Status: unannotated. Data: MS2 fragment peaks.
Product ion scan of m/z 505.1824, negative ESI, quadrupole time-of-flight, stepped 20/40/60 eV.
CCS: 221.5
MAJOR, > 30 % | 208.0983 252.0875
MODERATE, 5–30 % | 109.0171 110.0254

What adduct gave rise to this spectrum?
[2M-H]-
Neutral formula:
C12H15NO5
Propose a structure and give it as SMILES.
CC(NC(=O)c1ccc(C(=O)O)o1)C1CCCO1
